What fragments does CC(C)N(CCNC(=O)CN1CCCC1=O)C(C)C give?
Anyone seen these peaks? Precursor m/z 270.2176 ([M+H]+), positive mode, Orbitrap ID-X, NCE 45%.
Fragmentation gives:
# above 30% of base peak
98.060 [C5H8NO+],169.098 [C8H13N2O2+]
# below 5%
70.065 [C4H8N+],86.096 [C5H12N+],102.128 [C6H16N+],128.144 [C8H18N+]
